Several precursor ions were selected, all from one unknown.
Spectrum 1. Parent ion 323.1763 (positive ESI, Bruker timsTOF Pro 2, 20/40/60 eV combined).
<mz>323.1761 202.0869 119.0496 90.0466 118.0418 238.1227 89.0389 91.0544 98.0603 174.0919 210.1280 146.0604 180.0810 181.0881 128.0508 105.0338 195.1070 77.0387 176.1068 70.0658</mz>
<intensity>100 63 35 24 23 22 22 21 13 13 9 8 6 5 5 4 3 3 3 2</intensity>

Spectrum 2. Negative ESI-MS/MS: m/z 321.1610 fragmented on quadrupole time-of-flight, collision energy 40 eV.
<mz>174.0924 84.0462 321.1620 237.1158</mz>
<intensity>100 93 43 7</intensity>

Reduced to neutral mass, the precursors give 322.1690 from 323.1763 as [M+H]+, 322.1683 from 321.1610 as [M-H]-.
1. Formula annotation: C20H22N2O2
2. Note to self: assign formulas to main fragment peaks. from the [M+H]+ precursor, 238.1227 C16H16NO+; 202.0869 C12H12NO2+; 119.0496 C8H7O+; 118.0418 C8H6O+; 90.0466 C7H6+
3. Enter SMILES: CCc1cccc(NC(=O)c2ccc(CN3CCCC3=O)cc2)c1
